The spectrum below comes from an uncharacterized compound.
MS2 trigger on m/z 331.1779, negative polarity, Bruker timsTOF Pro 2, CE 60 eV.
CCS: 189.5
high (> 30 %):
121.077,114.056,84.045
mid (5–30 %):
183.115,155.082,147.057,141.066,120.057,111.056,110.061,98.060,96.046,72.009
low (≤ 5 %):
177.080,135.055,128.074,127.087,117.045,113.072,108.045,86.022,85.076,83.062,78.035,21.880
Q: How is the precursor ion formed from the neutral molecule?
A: [M-H]-
Q: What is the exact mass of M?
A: 332.1848
Q: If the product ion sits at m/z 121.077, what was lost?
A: C10H14N2O3
Q: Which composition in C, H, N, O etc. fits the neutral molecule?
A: C17H24N4O3
Q: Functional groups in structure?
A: amide, urea, pyridine, piperazine
Q: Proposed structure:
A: Cc1ccc(NC(=O)N2CCN(C(=O)C3CCCO3)CC2)c(C)n1
